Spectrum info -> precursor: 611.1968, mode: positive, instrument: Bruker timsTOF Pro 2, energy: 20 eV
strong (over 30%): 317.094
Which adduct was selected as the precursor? [2M+Na]+. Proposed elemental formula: C14H18N2O3S.
